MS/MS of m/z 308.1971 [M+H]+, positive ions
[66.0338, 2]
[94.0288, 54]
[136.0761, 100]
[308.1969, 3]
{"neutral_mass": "307.1896", "formula": "C16H25N3O3", "smiles": "COCCN1CCCN(C(=O)c2cccn2C(C)C)CC1=O", "instrument": "Bruker timsTOF Pro 2", "collision_energy": "stepped 20/40/60 eV", "ccs": "172.1"}
